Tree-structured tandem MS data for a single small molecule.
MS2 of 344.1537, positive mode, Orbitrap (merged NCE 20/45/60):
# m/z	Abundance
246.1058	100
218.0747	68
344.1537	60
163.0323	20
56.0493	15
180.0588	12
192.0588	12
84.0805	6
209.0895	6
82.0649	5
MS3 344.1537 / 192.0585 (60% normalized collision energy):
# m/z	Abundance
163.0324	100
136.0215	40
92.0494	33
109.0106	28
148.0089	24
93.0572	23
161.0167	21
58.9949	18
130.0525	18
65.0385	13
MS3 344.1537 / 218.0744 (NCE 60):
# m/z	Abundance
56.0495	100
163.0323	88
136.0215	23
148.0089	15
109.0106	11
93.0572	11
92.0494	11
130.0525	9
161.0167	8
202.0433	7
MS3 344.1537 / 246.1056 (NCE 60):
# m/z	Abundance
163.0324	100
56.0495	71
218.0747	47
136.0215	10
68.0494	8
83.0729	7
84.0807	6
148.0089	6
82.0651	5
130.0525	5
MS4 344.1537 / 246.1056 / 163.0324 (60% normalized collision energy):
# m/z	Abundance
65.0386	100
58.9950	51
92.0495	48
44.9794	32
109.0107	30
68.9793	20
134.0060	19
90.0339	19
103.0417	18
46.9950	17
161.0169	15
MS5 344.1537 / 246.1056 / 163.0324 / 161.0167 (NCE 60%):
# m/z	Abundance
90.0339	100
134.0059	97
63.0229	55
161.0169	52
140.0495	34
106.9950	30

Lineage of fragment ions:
C17H22N5OS+, minus C8H12N2O gives C9H10N3S+
C17H22N5OS+, minus C6H10N2O gives C11H12N3S+
C17H22N5OS+, minus C4H6N2O gives C13H16N3S+, minus C5H9N gives C8H7N2S+, minus H2 gives C8H5N2S+
{"adduct": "[M+H]+", "formula": "C17H21N5OS", "smiles": "CCc1nc(C2CCCCN2c2ncnc3sc(C)c(C)c23)no1"}
